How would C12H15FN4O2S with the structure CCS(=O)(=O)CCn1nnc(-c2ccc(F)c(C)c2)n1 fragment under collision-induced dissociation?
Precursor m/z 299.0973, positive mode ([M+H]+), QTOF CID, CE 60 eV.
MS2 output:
77.040/31
83.029/128
93.000/70
95.029/117
96.037/199
97.033/84
97.045/32
101.039/99
103.054/40
107.031/116
109.045/770
121.046/77
122.041/182
122.054/332
134.040/260
135.049/172
136.056/999
149.052/376
149.060/159
160.055/110
